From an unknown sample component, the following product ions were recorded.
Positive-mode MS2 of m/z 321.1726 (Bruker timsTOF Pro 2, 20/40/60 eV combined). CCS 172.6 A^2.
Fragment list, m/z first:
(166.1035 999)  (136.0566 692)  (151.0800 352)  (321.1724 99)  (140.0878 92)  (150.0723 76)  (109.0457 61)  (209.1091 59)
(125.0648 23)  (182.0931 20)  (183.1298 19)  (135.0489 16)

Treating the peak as [M+H]+ leaves a neutral of 321.1726 - 1.0073 = 320.1653 Da.
Of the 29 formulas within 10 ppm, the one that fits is C16H21FN4O2 (+1.5 ppm, RDBE 8).
Which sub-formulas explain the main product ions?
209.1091 C11H14FN2O+, loss of C5H8N2O
166.1035 C10H13FN+, loss of C6H9N3O2
151.0800 C9H10FN+, loss of C7H12N3O2
150.0723 C9H9FN+, loss of C7H13N3O2
140.0878 C8H11FN+, loss of C8H11N3O2
136.0566 C8H7FN+, loss of C8H15N3O2
109.0457 C7H6F+, loss of C9H16N4O2; fluorobenzyl
Structural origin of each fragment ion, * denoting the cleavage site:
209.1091 *C(=O)NC(C)c1cc(F)ccc1N(C)C
166.1035 *C(C)c1cc(F)ccc1N(C)C
140.0878 *c1cc(F)ccc1N(C)C
136.0566 *c1cc(F)ccc1N(C)C
Result: 1-{1-[2-(dimethylamino)-5-fluorophenyl]ethyl}-3-[(3-methyl-1,2-oxazol-5-yl)methyl]urea | C16H21FN4O2 | Cc1cc(CNC(=O)NC(C)c2cc(F)ccc2N(C)C)on1
